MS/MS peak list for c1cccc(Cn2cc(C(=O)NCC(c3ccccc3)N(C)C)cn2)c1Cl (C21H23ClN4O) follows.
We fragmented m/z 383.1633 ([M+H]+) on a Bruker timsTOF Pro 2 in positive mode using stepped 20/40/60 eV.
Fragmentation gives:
125.0162 999 C7H6Cl+
219.0326 667 C11H8ClN2O+
338.1060 422 C19H17ClN3O+
383.1639 79 C21H24ClN4O+
